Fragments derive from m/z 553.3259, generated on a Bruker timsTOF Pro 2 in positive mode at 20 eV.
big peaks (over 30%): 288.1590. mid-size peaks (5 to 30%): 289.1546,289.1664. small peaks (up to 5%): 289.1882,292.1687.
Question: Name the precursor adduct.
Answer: [2M+Na]+
Question: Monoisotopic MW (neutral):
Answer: 265.1678
Question: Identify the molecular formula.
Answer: C15H23NO3
